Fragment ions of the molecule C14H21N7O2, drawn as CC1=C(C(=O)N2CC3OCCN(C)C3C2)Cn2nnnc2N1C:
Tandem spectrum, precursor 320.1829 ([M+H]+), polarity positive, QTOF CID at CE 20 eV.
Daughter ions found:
112.076 [189]
122.072 [144]
125.072 [157]
143.118 [522]
150.067 [999]
152.082 [109]
155.118 [147]
169.098 [185]
178.073 [917]
250.156 [176]
292.177 [134]
320.184 [883]
CCS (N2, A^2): 184.2
